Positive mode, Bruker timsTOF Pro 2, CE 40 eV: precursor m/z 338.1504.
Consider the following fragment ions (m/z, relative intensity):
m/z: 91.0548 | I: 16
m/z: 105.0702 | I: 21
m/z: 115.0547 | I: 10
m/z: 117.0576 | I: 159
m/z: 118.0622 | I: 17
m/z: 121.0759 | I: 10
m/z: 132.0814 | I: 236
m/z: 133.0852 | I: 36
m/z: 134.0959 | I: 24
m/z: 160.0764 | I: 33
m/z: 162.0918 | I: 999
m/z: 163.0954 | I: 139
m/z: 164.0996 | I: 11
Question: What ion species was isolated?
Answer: [M+H]+
Question: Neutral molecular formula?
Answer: C19H19N3O3
Question: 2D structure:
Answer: N1C(=O)CN(C(=O)C(C)Nc2ccc3c(c2)COC3)c2ccccc21
